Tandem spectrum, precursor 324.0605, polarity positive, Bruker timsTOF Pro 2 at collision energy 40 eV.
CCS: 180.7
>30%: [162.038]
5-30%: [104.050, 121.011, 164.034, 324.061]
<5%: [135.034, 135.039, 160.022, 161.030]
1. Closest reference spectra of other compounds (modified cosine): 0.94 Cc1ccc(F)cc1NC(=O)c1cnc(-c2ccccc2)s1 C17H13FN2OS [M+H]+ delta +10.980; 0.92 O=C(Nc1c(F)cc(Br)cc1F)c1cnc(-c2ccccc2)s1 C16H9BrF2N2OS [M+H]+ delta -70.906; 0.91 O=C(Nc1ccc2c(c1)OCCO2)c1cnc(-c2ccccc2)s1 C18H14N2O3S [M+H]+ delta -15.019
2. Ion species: [M+H]+
3. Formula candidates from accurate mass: C17H10FN3OS (+1.1 ppm), C8H14Cl2F3N5O (+1.5 ppm), C14H11F2N3O2S (-2.4 ppm), C6H13ClF3N7OS (-3.3 ppm), C9H14N3O8P (+4.2 ppm); 81 CHNOPSFCl formulas within 10 ppm
4. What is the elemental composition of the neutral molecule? C17H10FN3OS
5. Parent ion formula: C17H11FN3OS+
6. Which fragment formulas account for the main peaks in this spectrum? 104.050 C7H6N+
7. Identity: N-(2-cyano-4-fluorophenyl)-2-phenyl-1,3-thiazole-5-carboxamide
8. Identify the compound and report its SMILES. N#Cc1cc(F)ccc1NC(=O)c1cnc(-c2ccccc2)s1
